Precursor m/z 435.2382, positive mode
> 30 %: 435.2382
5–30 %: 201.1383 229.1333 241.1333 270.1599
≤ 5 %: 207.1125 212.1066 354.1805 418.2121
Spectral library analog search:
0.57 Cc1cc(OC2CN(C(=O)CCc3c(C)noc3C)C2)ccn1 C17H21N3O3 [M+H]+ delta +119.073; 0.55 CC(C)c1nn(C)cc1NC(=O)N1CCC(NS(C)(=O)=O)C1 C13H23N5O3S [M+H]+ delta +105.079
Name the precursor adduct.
[M+H]+
Which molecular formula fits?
C25H30N4O3
Precursor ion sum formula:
C25H31N4O3+
Detected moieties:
amide; lactam; methoxy; tertiary amine; benzene ring; piperidine
Top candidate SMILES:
COc1cccc(CNC(=O)CN2CCC3(CC2)N=C(c2ccc(C)c(C)c2)C(=O)N3)c1
Which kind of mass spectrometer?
Orbitrap ID-X
Energy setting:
NCE 20%
